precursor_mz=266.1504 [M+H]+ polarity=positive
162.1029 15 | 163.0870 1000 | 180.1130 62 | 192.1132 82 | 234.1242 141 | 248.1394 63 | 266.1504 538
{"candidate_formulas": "C13H19N3O3 (+1.8 ppm), C12H24ClNO3 (-5.1 ppm), C7H20N7O2P (+5.7 ppm), C13H22ClF2N (+8.4 ppm); 10 CHNOPSFCl formulas within 10 ppm", "formula": "C13H19N3O3", "neutral_losses": "CH4O (methanol) to 234.1242", "groups": "ester; amide; methoxy; imidazole", "smiles": "COC(=O)CCNC(=O)c1cn2c(n1)CC(C)CC2", "name": "methyl 3-({7-methyl-5H,6H,7H,8H-imidazo[1,2-a]pyridin-2-yl}formamido)propanoate", "instrument": "Bruker timsTOF Pro 2", "collision_energy": "20 eV", "ccs": "165.6"}
